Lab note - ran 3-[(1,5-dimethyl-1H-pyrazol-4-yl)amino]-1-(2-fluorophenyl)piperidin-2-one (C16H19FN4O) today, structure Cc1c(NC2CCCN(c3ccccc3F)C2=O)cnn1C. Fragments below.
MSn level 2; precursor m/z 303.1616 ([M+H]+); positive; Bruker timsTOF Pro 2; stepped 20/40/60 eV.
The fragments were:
SHORT | 165.0910 [C8H11N3O+], 110.0728, 109.0767
MEDIUM | 285.1515 [C16H18FN4+], 133.0764 [C8H9N2+], 122.0727, 122.0406 [C7H5FN+], 111.0797, 84.0689 [C4H8N2+]
TALL | 303.1622 [C16H20FN4O+], 164.1036
CCS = 173.7
